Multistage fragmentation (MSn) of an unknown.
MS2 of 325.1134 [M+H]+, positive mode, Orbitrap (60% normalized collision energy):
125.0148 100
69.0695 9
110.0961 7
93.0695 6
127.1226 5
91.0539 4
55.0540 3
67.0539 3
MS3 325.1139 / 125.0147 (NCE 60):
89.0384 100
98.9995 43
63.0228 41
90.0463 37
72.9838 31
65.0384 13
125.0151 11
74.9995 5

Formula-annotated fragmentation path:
C16H22ClN2OS+, minus C9H16N2OS gives C7H6Cl+
1. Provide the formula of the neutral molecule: C16H21ClN2OS
2. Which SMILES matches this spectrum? O=C(CSCc1ccccc1Cl)NN=C1CCCCCC1
3. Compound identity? (2-Chloro-benzylsulfanyl)-acetic acid cycloheptylidene-hydrazide
